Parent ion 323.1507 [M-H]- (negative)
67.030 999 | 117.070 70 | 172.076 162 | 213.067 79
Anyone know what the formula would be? C18H20N4O2. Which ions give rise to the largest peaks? 213.067 C12H9N2O2-, 172.076 C11H10NO-, 67.030 C3H3N2-. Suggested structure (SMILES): Cc1ccc(-c2cc(CC(=O)NCCCn3ccnc3)no2)cc1. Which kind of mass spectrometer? Orbitrap ID-X. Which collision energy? NCE 60.
